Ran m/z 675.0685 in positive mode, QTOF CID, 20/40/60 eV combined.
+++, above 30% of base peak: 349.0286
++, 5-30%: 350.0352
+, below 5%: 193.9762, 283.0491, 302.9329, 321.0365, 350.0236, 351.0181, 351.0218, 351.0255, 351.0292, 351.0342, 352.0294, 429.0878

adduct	[2M+Na]+
formula	C13H14N2O4S2
precursor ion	C26H28N4NaO8S4+
